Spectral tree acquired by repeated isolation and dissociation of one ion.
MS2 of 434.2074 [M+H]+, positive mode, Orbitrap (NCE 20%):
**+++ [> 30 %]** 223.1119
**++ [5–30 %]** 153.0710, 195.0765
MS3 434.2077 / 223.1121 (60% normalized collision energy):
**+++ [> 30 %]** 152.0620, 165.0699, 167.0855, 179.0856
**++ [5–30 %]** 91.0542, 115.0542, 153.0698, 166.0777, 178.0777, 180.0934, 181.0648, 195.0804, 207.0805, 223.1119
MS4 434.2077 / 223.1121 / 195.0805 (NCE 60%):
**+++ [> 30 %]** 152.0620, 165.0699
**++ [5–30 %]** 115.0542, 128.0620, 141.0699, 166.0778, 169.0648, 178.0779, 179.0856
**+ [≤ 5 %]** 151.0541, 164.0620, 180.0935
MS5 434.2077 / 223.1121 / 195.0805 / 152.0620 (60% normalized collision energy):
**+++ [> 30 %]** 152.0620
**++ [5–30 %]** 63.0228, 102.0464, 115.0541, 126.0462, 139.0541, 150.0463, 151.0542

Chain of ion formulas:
C25H28N3O4+, minus C9H13N3O3 gives C16H15O+, minus C2H4 gives C14H11O+, minus C2H3O gives C12H8+
Top-ranked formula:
C25H27N3O4
2D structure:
CC1Cc2cc(-c3ccc(CNC(=O)C4CCC5(CC4)NC(=O)NC5=O)cc3)ccc2O1
